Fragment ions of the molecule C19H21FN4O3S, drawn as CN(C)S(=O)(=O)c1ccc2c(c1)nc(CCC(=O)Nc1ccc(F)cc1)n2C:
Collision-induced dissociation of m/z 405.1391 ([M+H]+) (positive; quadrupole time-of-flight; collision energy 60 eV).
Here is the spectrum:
dominant (>30%): [186.0798]
intermediate (5-30%): [144.0689 145.0762 148.0565 158.0847 161.0718]
minor (<5%): [157.0769 169.0773]
Ion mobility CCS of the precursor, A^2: 203.1
